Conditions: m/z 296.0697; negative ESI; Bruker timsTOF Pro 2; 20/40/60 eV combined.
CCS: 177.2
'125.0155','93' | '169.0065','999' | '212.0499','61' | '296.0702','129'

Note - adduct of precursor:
[M-H]-
Composition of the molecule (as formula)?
C14H16ClNO4
Can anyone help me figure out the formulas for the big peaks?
212.0499 C10H11ClNO2-, 125.0155 C7H6Cl-
To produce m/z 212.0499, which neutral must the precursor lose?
C4H4O2
Connectivity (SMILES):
Cc1c(Cl)cccc1C(=O)N1CCOC(CC(=O)O)C1
